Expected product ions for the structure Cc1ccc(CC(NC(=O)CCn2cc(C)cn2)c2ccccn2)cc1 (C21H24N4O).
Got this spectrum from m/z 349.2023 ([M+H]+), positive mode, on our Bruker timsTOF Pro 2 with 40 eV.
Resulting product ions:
High (over 30%): 196.113 [C14H14N+]. Mid (5 to 30%): 83.061 [C4H7N2+], 137.072 [C7H9N2O+], 181.089 [C13H11N+]. Low (up to 5%): 180.082 [C13H10N+], 194.097 [C14H12N+].
Ion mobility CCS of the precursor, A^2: 178.2
